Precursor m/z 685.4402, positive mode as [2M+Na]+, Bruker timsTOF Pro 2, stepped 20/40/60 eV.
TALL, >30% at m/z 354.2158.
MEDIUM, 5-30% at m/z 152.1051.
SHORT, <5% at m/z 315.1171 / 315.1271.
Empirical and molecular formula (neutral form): C19H29N3O2. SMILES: C1CN(C)c2ccccc2C1CNC(=O)N1CCCC1C(C)(C)O.
